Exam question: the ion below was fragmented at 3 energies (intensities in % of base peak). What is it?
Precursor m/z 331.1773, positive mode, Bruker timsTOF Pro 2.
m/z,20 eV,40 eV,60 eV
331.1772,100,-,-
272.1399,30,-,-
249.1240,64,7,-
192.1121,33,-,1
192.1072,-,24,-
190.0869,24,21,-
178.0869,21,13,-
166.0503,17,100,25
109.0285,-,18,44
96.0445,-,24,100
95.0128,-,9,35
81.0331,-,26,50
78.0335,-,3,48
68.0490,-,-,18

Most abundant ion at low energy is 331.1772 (C17H23N4O3+); at high energy it is 96.0445 (C5H6NO+).
1. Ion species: [M+H]+
2. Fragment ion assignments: 272.1399 C15H18N3O2+; 249.1240 C13H17N2O3+; 192.1121 C10H14N3O+; 190.0869 C11H12NO2+; 178.0869 C10H12NO2+; 166.0503 C8H8NO3+; 109.0285 C6H5O2+; 96.0445 C5H6NO+
3. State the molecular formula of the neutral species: C17H22N4O3
4. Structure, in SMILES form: CC(=O)NCc1ccc(C(=O)N2CCCC(n3cc(C)cn3)C2)o1
